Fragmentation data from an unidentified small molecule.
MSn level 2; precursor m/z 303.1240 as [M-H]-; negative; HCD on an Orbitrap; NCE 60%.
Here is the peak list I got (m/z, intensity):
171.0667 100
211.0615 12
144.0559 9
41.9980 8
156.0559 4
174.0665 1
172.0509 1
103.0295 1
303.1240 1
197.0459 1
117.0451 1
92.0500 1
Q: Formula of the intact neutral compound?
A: C18H16N4O
Q: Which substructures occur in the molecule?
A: amide, benzene ring, pyridine, pyrimidine
Q: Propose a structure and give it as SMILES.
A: O=C(CCc1ccccc1)Nc1cnc(-c2cccnc2)nc1
Q: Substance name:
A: 3-PHENYL-N-[2-(PYRIDIN-3-YL)PYRIMIDIN-5-YL]PROPANAMIDE
